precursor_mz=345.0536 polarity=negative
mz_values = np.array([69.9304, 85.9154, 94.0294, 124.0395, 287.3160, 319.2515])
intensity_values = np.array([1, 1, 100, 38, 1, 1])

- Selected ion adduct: [M-H]-
- Monoisotopic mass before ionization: 346.0599
- What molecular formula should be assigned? C14H13F3N2O3S
- Molecular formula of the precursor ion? C14H12F3N2O3S-
- What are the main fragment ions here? 124.0395 C6H6NO2-, 94.0294 C5H4NO-
- Structure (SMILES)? CC(NC(=O)c1noc2c1COCC2)c1csc(C(F)(F)F)c1
- Instrument: Bruker timsTOF Pro 2
- Energy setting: 20 eV
- CCS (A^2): 183.7
